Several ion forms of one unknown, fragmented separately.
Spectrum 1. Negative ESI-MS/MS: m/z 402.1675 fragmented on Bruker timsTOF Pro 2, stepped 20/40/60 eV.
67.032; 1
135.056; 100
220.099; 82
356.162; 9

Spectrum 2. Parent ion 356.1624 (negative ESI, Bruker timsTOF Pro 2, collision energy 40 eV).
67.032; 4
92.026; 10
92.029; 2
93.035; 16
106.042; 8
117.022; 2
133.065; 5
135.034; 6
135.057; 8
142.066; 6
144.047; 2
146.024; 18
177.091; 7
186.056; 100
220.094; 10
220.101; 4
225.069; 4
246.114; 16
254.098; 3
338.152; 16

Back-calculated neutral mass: 357.1693 from 402.1675 as [M+HCOO]-, 357.1697 from 356.1624 as [M-H]-.
Molecular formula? C19H23N3O4. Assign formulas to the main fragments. from the [M-H]- precursor, 338.152 C19H20N3O3-, 246.114 C14H16NO3-, 186.056 C11H8NO2-, 146.024 C8H4NO2-, 93.035 C6H5O-. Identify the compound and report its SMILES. O=C(NC1CC(O)C1n1cccn1)c1ccc(OC2CCOCC2)cc1.
